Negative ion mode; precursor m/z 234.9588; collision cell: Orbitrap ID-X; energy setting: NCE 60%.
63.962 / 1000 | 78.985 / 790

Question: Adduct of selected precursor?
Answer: [M-H]-
Question: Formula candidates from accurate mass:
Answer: C6H5ClN2O4S (+0.9 ppm), C6H11Cl2FS2 (-1.1 ppm), C9H2Cl2N4 (+1.8 ppm), C5H3ClFN4O2P (-2.3 ppm), C8HF4O2P (+4.4 ppm); 9 CHNOPSFCl formulas within 5 ppm
Question: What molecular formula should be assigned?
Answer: C6H5ClN2O4S
Question: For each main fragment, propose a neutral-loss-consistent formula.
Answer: 78.985 CH3O2S-; 63.962 O2S-
Question: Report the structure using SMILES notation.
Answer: CS(=O)(=O)c1ncc(Cl)c(C(=O)O)n1
